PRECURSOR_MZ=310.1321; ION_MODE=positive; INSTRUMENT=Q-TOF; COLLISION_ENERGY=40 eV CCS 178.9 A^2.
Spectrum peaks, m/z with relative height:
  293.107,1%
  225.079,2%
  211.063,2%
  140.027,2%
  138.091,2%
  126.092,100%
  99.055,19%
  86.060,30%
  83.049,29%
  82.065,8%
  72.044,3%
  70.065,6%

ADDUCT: [M+H]+
NEUTRAL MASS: 309.1244
FORMULA: C15H20ClN3O2
FRAGMENTS: 126.092 C7H12NO+; 86.060 C4H8NO+; 83.049 C5H7O+
SMILES: O=C1CC(C)(C)N(CC(=O)Nc2cccc(Cl)c2)CCN1
